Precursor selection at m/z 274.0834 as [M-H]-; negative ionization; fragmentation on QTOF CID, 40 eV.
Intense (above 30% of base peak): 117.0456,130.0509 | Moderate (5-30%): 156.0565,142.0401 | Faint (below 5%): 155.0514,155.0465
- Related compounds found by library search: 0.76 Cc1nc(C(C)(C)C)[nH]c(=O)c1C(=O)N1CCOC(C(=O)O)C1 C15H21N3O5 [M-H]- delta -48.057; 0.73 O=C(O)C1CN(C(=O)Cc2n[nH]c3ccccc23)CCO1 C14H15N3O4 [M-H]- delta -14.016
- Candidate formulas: C13H13N3O4 (+0.3 ppm), C6H18FN5O2S2 (+7.6 ppm), C11H12F3N3O2 (+9.1 ppm); 28 CHNOPSFCl formulas within 10 ppm
- Formula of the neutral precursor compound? C13H13N3O4
- What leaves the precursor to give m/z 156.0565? C4H6O4
- Functional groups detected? carboxylic acid, amide, pyridine, morpholine, pyrazole
- What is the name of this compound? 4-{pyrazolo[1,5-a]pyridine-3-carbonyl}morpholine-2-carboxylic acid
- Identify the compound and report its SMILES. O=C(O)C1CN(C(=O)c2cnn3ccccc23)CCO1
